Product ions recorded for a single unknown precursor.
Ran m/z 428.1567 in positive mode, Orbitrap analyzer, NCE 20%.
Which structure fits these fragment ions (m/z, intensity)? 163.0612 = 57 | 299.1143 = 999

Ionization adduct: [M+H]+. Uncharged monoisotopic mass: 427.1492. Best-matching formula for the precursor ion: C20H22N5O6+. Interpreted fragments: 163.0612 C7H7N4O+. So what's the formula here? C20H21N5O6. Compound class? Carboxylic acids and derivatives / Amino acids, peptides, and analogues. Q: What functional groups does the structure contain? carboxylic acid, amide, benzene ring, pyrimidine. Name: (2S)-2-[[4-[2-(4-hydroxy-2-imino-1,7-dihydropyrrolo[2,3-d]pyrimidin-5-yl)ethyl]benzoyl]amino]pentanedioic acid. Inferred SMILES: Nc1nc(=O)c2c(CCc3ccc(C(=O)NC(CCC(=O)O)C(=O)O)cc3)c[nH]c2[nH]1.
